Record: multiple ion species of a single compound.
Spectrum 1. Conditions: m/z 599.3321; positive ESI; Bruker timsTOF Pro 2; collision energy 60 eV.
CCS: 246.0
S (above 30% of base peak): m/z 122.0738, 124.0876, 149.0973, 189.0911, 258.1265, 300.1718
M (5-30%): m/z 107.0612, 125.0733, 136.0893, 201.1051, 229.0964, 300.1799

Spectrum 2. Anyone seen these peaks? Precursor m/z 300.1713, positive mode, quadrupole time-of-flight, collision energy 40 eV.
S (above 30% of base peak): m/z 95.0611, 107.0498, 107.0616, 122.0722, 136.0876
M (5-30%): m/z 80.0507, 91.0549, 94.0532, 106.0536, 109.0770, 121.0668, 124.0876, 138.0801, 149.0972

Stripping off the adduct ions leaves 299.1624 from 599.3321 as [2M+H]+; 299.1640 from 300.1713 as [M+H]+.
- What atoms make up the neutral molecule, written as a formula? C17H21N3O2
- Major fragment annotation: from the [M+H]+ precursor, 136.0876 C7H10N3+; 122.0722 C6H8N3+; 107.0616 C6H7N2+; 107.0498 C7H7O+; 95.0611 C5H7N2+
- 2D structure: CC(C)c1ccc(OCC(=O)N2CCc3[nH]ncc3C2)cc1
